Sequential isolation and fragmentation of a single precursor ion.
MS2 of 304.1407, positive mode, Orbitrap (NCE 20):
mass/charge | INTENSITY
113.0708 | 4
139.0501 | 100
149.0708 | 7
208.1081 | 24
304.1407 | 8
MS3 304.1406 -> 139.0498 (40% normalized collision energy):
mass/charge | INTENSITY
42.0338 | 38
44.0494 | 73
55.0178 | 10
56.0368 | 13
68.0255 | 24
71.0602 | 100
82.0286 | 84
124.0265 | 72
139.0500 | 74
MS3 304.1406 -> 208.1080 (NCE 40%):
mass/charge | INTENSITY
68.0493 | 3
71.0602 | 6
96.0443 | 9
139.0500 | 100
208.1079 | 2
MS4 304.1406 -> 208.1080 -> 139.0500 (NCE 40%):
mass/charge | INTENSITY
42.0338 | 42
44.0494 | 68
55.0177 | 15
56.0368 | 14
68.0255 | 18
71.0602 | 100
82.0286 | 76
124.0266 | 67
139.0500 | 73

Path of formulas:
C14H18N5O3+ -(C8H11N3O)-> C6H7N2O2+
C14H18N5O3+ -(C4H4N2O)-> C10H14N3O2+ -(C4H7N)-> C6H7N2O2+
{"adduct": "[M+H]+", "formula": "C14H17N5O3", "smiles": "COc1nn(C)cc1C(=O)N1CCC(Oc2cccnn2)C1"}
